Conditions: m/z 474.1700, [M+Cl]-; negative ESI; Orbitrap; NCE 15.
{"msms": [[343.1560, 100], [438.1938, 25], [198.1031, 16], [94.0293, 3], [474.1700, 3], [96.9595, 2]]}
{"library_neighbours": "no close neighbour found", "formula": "C26H25N5O2", "fragments": "438.1938 C26H24N5O2-, 343.1560 C21H19N4O-, 198.1031 C12H12N3-, 94.0293 C5H4NO-", "smiles": "O=C(Nc1cc(C2CC2)nn1-c1ccccc1)NC(Cn1ccccc1=O)c1ccccc1", "name": "3-(3-cyclopropyl-1-phenyl-1H-pyrazol-5-yl)-1-[2-(2-oxo-1,2-dihydropyridin-1-yl)-1-phenylethyl]urea"}
